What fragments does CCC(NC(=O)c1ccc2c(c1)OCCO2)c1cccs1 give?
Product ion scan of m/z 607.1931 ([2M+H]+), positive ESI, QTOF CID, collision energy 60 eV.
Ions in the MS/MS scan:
97.0106	31
125.0422	100
127.0401	9
137.0597	34
163.0395	3
163.0421	5
165.0716	2
180.0669	23
Collision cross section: 242.5
